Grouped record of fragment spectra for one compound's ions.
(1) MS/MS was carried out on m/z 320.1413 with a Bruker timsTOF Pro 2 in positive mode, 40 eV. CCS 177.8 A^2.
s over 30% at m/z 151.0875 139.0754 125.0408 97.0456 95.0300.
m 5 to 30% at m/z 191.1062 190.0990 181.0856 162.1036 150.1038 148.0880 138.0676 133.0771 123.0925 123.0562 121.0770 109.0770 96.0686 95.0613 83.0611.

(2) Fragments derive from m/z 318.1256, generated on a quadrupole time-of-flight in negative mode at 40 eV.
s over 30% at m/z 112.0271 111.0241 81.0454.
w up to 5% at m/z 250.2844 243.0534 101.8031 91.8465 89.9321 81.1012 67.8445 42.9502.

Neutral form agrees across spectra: 319.1340 from 320.1413 as [M+H]+, 319.1329 from 318.1256 as [M-H]-.
- Formula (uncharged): C16H18FN3O3
- Main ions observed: from the [M-H]- precursor, 81.0454 C4H5N2-
- Candidate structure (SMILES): Fc1ccc(OCC(=O)NC2CCOC2c2ccnn2C)cc1
